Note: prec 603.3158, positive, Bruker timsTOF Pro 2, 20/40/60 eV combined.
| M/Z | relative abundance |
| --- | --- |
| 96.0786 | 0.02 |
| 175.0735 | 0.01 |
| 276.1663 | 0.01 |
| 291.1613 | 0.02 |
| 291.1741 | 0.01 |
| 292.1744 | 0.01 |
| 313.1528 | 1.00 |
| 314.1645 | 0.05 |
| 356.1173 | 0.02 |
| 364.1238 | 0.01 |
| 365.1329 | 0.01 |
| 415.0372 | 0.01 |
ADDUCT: [2M+Na]+
FORMULA: C16H22N2O3
RDBE: 7
SMILES: CC(NC(=O)NC1CCOc2ccccc21)C1CCCO1
